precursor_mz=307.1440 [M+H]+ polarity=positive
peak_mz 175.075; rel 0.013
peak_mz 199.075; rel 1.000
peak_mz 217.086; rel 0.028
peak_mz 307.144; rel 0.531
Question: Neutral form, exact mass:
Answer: 306.1368
Question: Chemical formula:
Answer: C19H18N2O2
Question: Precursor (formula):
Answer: C19H19N2O2+
Question: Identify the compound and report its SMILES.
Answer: Nc1ccccc1NC1=C2C(=O)c3ccccc3OC2CCC1
Question: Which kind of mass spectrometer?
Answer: Orbitrap ID-X
Question: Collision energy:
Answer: NCE 20
